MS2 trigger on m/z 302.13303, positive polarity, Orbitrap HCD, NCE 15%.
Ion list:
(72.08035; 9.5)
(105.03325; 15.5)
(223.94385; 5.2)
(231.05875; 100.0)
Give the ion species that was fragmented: [M+H]+
Possible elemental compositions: C13H20FN3O2S (-0.9 ppm), C11H14F3N7 (-1.7 ppm), C13H17F6N (-2.5 ppm), C16H19N3OS (+2.9 ppm), C15H21ClFNO2 (+4.2 ppm); 14 CHNOPSFCl formulas within 5 ppm
What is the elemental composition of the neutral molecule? C16H19N3OS
What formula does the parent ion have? C16H20N3OS+
Major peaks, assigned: 231.05875 C12H11N2OS+, 105.03325 C7H5O+, 72.08035 C4H10N+
Q: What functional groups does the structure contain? amide; tertiary amine; benzene ring; pyrrolidine; thiazole
Propose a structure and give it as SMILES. Cc1nc(NC(=O)c2ccccc2)sc1CN1CCCC1
